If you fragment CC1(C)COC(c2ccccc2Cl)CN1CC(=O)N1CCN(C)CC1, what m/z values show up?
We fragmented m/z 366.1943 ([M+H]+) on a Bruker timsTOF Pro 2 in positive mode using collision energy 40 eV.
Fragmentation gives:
strong (> 30 %)	166.0427 [C9H9ClN+]; 238.1001 [C13H17ClNO+]
medium (5–30 %)	139.0318 [C8H8Cl+]; 168.0581 [C9H11ClN+]; 130.0661 [C9H8N+]; 131.0738 [C9H9N+]; 101.1084 [C5H13N2+]; 194.0374 [C10H9ClNO+]; 99.0928 [C5H11N2+]
weak (≤ 5 %)	103.0551 [C8H7+]; 294.1371 [C15H21ClN3O+]; 125.0161 [C7H6Cl+]; 164.0272 [C9H7ClN+]
